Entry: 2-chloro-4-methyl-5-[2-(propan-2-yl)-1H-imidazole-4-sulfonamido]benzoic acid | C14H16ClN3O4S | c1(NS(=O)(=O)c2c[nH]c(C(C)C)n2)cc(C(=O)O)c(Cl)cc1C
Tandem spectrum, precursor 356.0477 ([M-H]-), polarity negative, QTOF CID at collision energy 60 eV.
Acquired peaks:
[65.015(19) 94.055(6) 108.070(100) 109.041(54) 109.078(34) 124.065(61) 172.034(3)]
